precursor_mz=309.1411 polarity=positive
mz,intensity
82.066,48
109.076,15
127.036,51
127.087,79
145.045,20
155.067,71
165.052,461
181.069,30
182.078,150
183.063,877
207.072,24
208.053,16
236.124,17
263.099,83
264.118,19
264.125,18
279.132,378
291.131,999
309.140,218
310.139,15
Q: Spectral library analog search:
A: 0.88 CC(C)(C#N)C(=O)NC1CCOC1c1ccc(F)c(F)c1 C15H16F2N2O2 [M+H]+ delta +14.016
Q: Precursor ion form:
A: [M+H]+
Q: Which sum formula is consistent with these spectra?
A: C16H18F2N2O2
Q: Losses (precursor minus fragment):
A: H2O (water) to 291.131; CH2O (formaldehyde) to 279.132
Q: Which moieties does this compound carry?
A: amide, nitrile, benzene ring, aryl fluoride
Q: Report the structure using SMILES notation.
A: CCC(C)(C#N)C(=O)NC1CCOC1c1ccc(F)c(F)c1
Q: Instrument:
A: Bruker timsTOF Pro 2
Q: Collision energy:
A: 20 eV
Q: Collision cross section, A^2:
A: 171.8
